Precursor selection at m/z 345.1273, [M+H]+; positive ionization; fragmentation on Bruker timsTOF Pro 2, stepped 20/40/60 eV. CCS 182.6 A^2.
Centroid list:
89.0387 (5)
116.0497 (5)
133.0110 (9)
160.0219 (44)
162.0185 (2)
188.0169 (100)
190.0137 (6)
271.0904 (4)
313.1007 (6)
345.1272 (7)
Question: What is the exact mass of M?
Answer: 344.1195
Question: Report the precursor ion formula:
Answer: C18H21N2O3S+
Question: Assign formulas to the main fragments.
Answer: 313.1007 C17H17N2O2S+; 188.0169 C10H6NOS+; 160.0219 C9H6NS+
Question: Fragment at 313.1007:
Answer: C17H17N2O2S+
Question: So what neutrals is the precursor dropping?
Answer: CH4O (methanol) to 313.1007
Question: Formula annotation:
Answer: C18H20N2O3S
Question: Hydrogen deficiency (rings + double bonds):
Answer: 10
Question: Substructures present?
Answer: ester, amide, methoxy, benzene ring, piperidine, thiazole
Question: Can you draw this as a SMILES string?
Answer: COC(=O)CC1CCCCN1C(=O)c1ccc(-c2cscn2)cc1
